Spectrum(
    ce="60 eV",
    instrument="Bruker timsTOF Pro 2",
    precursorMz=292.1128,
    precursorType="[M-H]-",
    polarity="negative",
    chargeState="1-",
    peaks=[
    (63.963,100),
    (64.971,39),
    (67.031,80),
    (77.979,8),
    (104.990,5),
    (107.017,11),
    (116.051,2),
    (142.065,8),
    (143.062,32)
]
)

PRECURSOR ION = C14H18N3O2S-
FORMULA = C14H19N3O2S
SMILES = CCCS(=O)(=O)NC(C)c1cccc(-n2cccn2)c1
